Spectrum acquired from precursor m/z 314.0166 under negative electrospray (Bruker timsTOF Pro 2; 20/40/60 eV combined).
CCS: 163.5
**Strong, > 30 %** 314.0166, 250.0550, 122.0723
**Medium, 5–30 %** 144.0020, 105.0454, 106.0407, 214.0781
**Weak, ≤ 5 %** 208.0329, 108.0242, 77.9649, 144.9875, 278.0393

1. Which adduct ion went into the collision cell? [M-H]-
2. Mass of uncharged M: 315.0245
3. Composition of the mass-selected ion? C12H10ClFN3O2S-
4. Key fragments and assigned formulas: 122.0723 C6H8N3-; 106.0407 C5H4N3-; 105.0454 C6H5N2-
5. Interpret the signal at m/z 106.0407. C5H4N3-
6. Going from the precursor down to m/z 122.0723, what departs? C6H2ClFO2S
7. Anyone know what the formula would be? C12H11ClFN3O2S
8. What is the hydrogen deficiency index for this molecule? 8
9. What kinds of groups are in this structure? aniline nitrogen, sulfonamide, benzene ring, pyrimidine, aryl fluoride, aryl chloride
10. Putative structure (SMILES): Cc1cc(C)nc(NS(=O)(=O)c2cc(F)ccc2Cl)n1
